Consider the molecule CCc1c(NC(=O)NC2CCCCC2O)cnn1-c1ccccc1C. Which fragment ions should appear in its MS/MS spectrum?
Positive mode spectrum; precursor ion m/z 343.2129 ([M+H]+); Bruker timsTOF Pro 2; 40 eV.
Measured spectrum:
ProductMz | Intensity | Annotation
81.070 | 2 | C6H9+
98.097 | 6 | C6H12N+
146.097 | 3 | 
158.097 | 5 | 
170.083 | 4 | C11H10N2+
173.072 | 2 | 
185.108 | 12 | C12H13N2+
199.075 | 2 | 
200.082 | 4 | C11H10N3O+
200.119 | 4 | C12H14N3+
202.135 | 2 | C12H16N3+
213.091 | 16 | 
228.114 | 100 | C13H14N3O+
